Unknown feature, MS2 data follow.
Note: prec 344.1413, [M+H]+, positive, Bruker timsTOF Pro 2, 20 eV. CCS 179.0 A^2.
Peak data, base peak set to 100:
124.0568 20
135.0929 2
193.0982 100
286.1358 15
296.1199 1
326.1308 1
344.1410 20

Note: [M+H]+ assumed; M = 344.1413 - 1.0073 = 343.1340 Da.
Taking C18H18FN3O3 from the 59 candidates at 10 ppm (+2.3 ppm error, RDBE 11).
Given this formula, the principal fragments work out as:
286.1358 C16H17FN3O+, loss of C2H2O2
124.0568 C7H7FN+, loss of C11H12N2O3
Candidate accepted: O=C(CO)Nc1cccc(NC2CCN(c3ccccc3F)C2=O)c1, C18H18FN3O3.
